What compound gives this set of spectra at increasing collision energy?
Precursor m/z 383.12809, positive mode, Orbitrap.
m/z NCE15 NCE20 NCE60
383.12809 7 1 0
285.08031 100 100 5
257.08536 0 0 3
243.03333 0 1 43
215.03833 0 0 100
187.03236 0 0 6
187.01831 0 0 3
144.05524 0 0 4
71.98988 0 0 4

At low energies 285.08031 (C14H13N4OS+) dominates the spectrum; 215.03833 (C10H7N4S+) does so at high energies.
Adduct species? [M+H]+
For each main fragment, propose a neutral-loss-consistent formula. 285.08031 C14H13N4OS+; 243.03333 C11H7N4OS+; 215.03833 C10H7N4S+
What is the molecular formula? C18H18N6O2S
Deduced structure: c12ccccc1n(C(C)C)c1nc(SCC(=O)Nc3cc(C)on3)nnc21
